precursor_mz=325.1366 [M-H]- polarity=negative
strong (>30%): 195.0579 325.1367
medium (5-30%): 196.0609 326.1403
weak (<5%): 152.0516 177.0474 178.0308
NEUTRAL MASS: 326.1431
FORMULA: C19H19FN2O2
PRECURSOR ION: C19H18FN2O2-
FRAGMENTS: 195.0579 C9H8FN2O2-
GROUPS: amide, benzene ring, aryl fluoride
SMILES: CC1(NC(=O)CNC(=O)c2cccc(F)c2)Cc2ccccc2C1
INSTRUMENT: Bruker timsTOF Pro 2
COLLISION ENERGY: 20 eV
CCS: 181.8
